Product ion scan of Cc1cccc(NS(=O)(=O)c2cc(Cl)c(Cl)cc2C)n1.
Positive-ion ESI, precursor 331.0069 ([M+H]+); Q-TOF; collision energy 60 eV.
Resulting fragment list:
80.050 <999>[C5H6N+] 81.057 <818> 91.042 <63>[C6H5N+] 108.069 <494>[C6H8N2+] 123.000 <48>[C7H4Cl+] 158.976 <35>[C7H5Cl2+]
